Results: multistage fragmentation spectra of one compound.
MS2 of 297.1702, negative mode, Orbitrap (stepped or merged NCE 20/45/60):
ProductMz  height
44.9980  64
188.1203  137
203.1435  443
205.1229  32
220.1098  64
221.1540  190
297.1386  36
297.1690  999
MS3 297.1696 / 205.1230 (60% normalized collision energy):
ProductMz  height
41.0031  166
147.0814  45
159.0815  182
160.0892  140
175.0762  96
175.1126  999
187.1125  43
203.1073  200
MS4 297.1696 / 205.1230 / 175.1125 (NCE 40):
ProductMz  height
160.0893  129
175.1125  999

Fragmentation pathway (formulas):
C16H25O5-, minus C3H8O3 gives C13H17O2-, minus CH2O gives C12H15O-
{"adduct": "[M+HCOO]-", "formula": "C15H24O3", "class": "Organooxygen compounds / Carbonyl compounds", "smiles": "CC1=CC(=O)C2C(C)(C)CC(O)CC2(C)C1CO", "name": "2alpha,11-dihydroxy-6-oxodrim-7-ene"}
